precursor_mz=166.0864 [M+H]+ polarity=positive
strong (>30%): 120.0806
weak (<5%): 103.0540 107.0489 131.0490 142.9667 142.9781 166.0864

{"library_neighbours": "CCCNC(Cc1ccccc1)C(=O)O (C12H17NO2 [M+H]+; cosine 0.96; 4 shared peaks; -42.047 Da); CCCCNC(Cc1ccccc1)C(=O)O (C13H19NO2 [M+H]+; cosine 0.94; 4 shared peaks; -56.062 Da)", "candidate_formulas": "C9H11NO2 (+0.9 ppm)", "formula": "C9H11NO2", "class": "Carboxylic acids and derivatives / Amino acids, peptides, and analogues", "smiles": "C(c1ccccc1)C(N)C(=O)O", "name": "phenylalanine", "instrument": "Orbitrap ID-X", "collision_energy": "NCE 20%"}
